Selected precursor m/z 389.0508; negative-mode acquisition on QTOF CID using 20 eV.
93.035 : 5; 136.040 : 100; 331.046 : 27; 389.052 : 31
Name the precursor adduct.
[M-H]-
Best-fit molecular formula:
C18H19BrN2O3
Identify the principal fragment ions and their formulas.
331.046 C16H16BrN2O-, 136.040 C7H6NO2-, 93.035 C6H5O-
Putative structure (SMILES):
CCC(NC(=O)COc1ccc(C(N)=O)cc1)c1ccc(Br)cc1
